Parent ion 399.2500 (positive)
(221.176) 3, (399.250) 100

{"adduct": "[M+H]+", "candidate_formulas": "C21H38N2OS2 (+0.4 ppm), C21H30N6O2 (-0.8 ppm), C13H34N8O4S (+0.9 ppm); 30 CHNOPSFCl formulas within 5 ppm", "formula": "C21H30N6O2", "groups": "amide; piperazine; pyrazole; pyrimidine", "smiles": "Cc1cc(N2CCN(C(=O)c3n[nH]c4c3CC(C)OC4C)CC2)nc(C(C)C)n1", "instrument": "Orbitrap ID-X", "collision_energy": "NCE 20%"}
